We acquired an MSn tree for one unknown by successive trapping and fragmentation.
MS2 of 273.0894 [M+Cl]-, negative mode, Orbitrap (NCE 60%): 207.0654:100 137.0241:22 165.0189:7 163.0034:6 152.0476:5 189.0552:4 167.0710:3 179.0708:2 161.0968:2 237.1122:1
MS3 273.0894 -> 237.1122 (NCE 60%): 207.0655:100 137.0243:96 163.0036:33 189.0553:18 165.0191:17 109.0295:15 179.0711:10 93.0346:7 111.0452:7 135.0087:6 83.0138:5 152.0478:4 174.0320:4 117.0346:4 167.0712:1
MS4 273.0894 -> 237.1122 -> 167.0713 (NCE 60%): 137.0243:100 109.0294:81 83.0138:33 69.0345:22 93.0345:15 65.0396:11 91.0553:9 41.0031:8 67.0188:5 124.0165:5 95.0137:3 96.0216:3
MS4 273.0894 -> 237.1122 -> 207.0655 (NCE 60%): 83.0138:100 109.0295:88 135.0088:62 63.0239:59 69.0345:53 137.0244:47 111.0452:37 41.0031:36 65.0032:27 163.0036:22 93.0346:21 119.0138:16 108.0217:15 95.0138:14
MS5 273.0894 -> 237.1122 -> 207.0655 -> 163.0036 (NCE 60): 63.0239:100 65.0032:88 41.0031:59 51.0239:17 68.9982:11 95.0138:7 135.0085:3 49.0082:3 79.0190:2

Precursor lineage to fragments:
C13H18ClO4- -(ClH)-> C13H17O4- -(C4H6O)-> C9H11O3-
C13H18ClO4- -(ClH)-> C13H17O4- -(C2H6)-> C11H11O4- -(C3H8)-> C8H3O4-
Elemental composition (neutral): C13H18O4
What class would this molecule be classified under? Organooxygen compounds / Carbonyl compounds
Classification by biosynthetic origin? Polyketides; Phloroglucinols; Acyl phloroglucinols
What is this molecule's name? Deoxyphomalone
Structure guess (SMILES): CCCC(=O)c1c(OC)cc(O)c(CC)c1O
